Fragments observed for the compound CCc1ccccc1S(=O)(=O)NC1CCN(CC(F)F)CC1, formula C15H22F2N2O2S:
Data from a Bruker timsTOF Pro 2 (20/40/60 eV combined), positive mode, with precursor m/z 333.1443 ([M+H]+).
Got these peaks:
• [92.0312 0.050] [C3H4F2N+]
• [94.0469 0.045] [C3H6F2N+]
• [120.0626 0.108] [C5H8F2N+]
• [148.0940 1.000] [C7H12F2N+]
• [333.1450 0.288] [C15H23F2N2O2S+]
